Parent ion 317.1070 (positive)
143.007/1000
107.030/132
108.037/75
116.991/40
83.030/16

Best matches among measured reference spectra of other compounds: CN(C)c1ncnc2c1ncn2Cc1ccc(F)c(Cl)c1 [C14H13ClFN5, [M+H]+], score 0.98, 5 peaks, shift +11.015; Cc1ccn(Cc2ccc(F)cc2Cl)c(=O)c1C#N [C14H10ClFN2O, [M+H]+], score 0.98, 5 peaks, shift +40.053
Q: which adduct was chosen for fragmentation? [M+H]+
Candidate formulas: C14H18ClFN2O3 (+2.3 ppm), C14H20O6S (+5.3 ppm), C12H22F2O3S2 (+5.9 ppm), C7H21ClN8S2 (-6.9 ppm), C14H21Cl2F3 (+7.9 ppm); 60 CHNOPSFCl formulas within 10 ppm
What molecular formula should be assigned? C14H18ClFN2O3
Which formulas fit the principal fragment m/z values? 143.007 C7H5ClF+, 108.037 C7H5F+, 107.030 C7H4F+
In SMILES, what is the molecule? CN(CC(=O)O)C1CN(Cc2ccc(F)cc2Cl)CC1O
Instrument: Bruker timsTOF Pro 2
Collision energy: 60 eV
Collision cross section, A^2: 166.4
